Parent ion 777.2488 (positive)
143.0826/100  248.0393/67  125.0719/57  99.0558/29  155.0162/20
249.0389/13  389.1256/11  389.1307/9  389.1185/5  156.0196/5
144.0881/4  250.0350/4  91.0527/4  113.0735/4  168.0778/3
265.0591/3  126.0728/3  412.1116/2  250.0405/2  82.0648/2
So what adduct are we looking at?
[2M+H]+
Elemental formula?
C18H20N4O4S
Fragment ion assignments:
155.0162 C7H7O2S+; 125.0719 C6H9N2O+; 99.0558 C4H7N2O+
How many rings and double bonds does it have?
11
Propose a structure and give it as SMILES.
Cc1ccc(S(=O)(=O)n2ccc(C(=O)N3CC(N4CCNC4=O)C3)c2)cc1
Compound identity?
1-{1-[1-(4-methylbenzenesulfonyl)-1H-pyrrole-3-carbonyl]azetidin-3-yl}imidazolidin-2-one
Instrument:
Bruker timsTOF Pro 2
Energy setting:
60 eV
Collision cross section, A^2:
272.7
